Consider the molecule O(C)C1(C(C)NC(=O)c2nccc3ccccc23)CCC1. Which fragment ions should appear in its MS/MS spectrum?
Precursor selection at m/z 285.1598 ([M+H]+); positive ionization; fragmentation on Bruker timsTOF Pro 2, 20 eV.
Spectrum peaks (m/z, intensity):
strong (>30%): 128.0500 [C9H6N+] 253.1345 [C16H17N2O+]
medium (5-30%): 81.0706 [C6H9+] 155.0609 [C10H7N2+] 156.0449 [C10H6NO+] 173.0713 [C10H9N2O+] 225.1394 [C15H17N2+] 235.1237 [C16H15N2+]
weak (<5%): 285.1605 [C17H21N2O2+]
